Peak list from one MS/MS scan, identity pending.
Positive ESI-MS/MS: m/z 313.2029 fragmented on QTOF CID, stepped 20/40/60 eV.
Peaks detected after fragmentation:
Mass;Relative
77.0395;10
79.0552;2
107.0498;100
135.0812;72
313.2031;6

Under [M+H]+, neutral M equals 313.2029 - 1.0073 = 312.1956 Da.
formula_candidates=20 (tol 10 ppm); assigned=C18H24N4O; error=+2.0 ppm; rdbe=9
Which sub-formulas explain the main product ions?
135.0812 C9H11O+, loss of C9H14N4
107.0498 C7H7O+, loss of C11H18N4; hydroxybenzyl
77.0395 C6H5+, loss of C12H20N4O; phenyl
Fragments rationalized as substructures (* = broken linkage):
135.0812 *Cc1ccc(OCC)cc1
77.0395 *c1ccc(*)cc1
The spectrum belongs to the C18H24N4O compound CCOc1ccc(CN2CCN(c3ccc(C)nn3)CC2)cc1.
